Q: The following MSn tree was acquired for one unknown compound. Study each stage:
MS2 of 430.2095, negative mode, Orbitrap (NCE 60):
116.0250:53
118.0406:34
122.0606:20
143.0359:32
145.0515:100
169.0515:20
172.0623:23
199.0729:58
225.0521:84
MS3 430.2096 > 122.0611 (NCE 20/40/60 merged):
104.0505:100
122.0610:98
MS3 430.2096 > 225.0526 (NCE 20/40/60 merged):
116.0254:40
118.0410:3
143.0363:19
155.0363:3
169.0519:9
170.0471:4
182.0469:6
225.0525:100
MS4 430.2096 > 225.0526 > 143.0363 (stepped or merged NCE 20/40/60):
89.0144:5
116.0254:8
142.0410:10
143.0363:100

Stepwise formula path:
C22H24N9O- -(C15H16N8)-> C7H8NO-
C22H24N9O- -(C12H19N3)-> C10H5N6O-
1. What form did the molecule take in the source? [M-H]-
2. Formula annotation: C22H25N9O
3. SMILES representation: c1cc(NC(=O)c2[nH]ncc2Nc2ncnc3[nH]ccc23)ccc1CN1CCN(C)CC1
